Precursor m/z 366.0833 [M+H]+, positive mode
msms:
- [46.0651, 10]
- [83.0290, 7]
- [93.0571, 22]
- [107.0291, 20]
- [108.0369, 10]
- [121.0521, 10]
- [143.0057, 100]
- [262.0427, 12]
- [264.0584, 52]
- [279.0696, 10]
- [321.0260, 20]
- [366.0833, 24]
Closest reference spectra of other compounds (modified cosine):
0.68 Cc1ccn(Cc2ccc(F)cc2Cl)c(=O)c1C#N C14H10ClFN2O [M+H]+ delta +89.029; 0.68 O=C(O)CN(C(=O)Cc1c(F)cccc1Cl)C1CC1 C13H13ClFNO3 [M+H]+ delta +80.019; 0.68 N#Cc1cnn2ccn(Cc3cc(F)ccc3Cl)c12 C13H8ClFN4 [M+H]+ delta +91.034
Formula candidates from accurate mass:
C9H21ClFN5O3S2 (+0.5 ppm), C17H17ClFN3OS (-1.3 ppm), C17H19NO4S2 (+1.3 ppm), C12H11F4N5O4 (+3.6 ppm); 61 CHNOPSFCl formulas within 5 ppm
Molecular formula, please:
C17H17ClFN3OS
Formula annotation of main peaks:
321.0260 C15H11ClFN2OS+, 264.0584 C14H12ClFNO+, 143.0057 C7H5ClF+, 107.0291 C7H4F+, 93.0571 C6H7N+
Neutral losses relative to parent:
C2H7N (dimethylamine or ethylamine) to 321.0260
Inferred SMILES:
CCNC(=S)NN=Cc1cccc(OCc2c(F)cccc2Cl)c1
Give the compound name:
3-[(2-chloro-6-fluorobenzyl)oxy]benzaldehyde N-ethylthiosemicarbazone
Instrument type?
Orbitrap ID-X, MSn scans merged into one pseudo-MS2
Collision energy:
merged NCE 20/30/40/60
